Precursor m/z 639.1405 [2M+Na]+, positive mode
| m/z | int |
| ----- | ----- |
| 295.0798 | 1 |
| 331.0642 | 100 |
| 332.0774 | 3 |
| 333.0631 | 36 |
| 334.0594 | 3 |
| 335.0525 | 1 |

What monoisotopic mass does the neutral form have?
308.0750
From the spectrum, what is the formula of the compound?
C15H17ClN2OS
Ion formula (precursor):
C30H34Cl2N4NaO2S2+
Which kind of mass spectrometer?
Bruker timsTOF Pro 2
Collision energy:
40 eV
CCS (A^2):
240.8
